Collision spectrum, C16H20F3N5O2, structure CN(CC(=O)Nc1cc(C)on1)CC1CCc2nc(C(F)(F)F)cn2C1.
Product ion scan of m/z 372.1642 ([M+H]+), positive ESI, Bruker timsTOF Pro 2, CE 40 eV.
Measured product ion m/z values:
{84.044, 27} [C4H6NO+] {111.056, 100} [C5H7N2O+] {139.051, 35} [C6H7N2O2+] {182.093, 60} [C8H12N3O2+] {201.064, 78} [C9H8F3N2+] {203.080, 35} [C9H10F3N2+] {234.122, 34} [C10H15F3N3+] {246.122, 97} [C11H15F3N3+]
